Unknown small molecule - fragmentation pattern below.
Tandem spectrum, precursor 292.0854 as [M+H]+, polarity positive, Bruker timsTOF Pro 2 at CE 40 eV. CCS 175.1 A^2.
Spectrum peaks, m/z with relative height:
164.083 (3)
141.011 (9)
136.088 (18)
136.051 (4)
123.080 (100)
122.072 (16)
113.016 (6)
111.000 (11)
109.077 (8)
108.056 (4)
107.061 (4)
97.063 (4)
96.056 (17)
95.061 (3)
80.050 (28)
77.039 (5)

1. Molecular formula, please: C14H14ClN3O2
2. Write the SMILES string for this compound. c1cc(OCC(=O)Nc2cc(C3CC3)n[nH]2)ccc1Cl
